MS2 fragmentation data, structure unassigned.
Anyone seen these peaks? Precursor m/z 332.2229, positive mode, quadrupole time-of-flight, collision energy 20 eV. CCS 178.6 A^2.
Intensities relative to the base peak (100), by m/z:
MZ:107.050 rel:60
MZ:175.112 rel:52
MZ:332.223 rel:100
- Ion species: [M+H]+
- Chemical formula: C20H29NO3
- Does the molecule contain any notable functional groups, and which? tertiary amine, benzene ring, morpholine
- Elucidated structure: c1(OC2CCCC2)ccccc1CN1CCOC2(CCOCC2)C1
